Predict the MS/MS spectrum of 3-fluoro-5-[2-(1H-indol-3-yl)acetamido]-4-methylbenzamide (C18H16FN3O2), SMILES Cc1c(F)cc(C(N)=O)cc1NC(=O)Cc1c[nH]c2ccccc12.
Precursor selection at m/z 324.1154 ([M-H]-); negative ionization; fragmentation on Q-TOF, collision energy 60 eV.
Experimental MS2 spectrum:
ProductMz     norm. int.
---------------------------
104.0497      2
122.0432      2
122.0475      3
124.0569      26
128.0503      37
129.0456      56
149.0520      100
CCS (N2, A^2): 180.5
